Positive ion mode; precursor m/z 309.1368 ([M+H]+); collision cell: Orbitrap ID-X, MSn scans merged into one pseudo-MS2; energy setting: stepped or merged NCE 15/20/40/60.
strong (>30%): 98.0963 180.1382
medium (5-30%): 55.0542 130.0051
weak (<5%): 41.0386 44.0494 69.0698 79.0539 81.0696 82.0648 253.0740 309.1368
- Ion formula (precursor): C16H22ClN2O2+
- Annotate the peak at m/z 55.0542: C4H7+
- Proposed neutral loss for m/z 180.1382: C5H4ClNO
- From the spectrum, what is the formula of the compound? C16H21ClN2O2
- IHD? 7
- Any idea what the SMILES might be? O=C(CC1CC1)N1CCC(COc2ccncc2Cl)CC1
